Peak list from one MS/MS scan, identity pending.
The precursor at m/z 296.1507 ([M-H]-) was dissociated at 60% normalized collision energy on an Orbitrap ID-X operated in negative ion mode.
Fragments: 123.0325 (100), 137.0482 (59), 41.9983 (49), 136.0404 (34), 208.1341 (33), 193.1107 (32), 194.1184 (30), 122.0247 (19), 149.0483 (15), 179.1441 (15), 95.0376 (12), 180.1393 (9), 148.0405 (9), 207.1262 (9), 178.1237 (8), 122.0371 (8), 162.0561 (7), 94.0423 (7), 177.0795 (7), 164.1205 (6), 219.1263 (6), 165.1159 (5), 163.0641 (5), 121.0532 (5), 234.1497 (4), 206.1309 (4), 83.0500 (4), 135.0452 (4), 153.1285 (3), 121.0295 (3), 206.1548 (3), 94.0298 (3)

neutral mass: 297.1576
precursor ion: C15H22NO5-
fragments: 137.0482 C7H7NO2-; 123.0325 C6H5NO2-; 41.9983 CNO-
diagnostic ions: 41.9983 = cyanate
formula: C15H23NO5
rdbe: 5
class: Carboxylic acids and derivatives / Amino acids, peptides, and analogues
groups: carboxylic acid; imide; alcohol
smiles: C(CC)CCCC1=C(C)C(=O)N(C(C(=O)O)C(C)O)C1=O
